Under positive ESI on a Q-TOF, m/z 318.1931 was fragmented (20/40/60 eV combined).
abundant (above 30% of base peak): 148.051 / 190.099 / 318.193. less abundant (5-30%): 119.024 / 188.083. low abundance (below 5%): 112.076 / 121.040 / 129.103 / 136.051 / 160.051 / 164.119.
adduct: [M+H]+
precursor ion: C16H24N5O2+
formula: C16H23N5O2
smiles: NC(=O)C1CCN(C(=O)Nc2ccc(N3CCCC3)nc2)CC1
